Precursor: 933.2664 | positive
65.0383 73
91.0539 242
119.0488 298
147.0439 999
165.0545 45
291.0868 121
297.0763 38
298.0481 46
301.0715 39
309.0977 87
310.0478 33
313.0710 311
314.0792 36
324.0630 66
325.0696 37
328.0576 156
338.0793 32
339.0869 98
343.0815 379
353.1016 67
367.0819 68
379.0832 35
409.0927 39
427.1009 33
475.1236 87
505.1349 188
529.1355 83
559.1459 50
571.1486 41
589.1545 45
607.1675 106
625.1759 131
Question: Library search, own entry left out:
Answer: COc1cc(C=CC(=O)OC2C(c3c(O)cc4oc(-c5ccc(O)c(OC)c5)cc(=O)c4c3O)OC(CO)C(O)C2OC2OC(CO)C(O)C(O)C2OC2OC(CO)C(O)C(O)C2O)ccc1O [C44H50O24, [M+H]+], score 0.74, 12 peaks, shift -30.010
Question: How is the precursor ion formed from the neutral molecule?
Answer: [M+H]+
Question: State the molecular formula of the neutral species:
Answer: C43H48O23
Question: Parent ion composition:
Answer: C43H49O23+
Question: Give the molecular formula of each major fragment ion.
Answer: 343.0815 C18H15O7+; 313.0710 C17H13O6+; 147.0439 C9H7O2+
Question: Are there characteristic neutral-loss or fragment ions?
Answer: 147.0439 = coumaroyl acylium, 91.0539 = benzyl/tropylium
Question: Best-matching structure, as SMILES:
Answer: COc1cc(-c2cc(=O)c3c(O)c(C4OC(CO)C(O)C(OC5OC(CO)C(O)C(O)C5OC5OC(CO)C(O)C(O)C5O)C4OC(=O)C=Cc4ccc(O)cc4)c(O)cc3o2)ccc1O
Question: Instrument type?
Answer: Orbitrap ID-X
Question: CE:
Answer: stepped or merged NCE 20/30/60
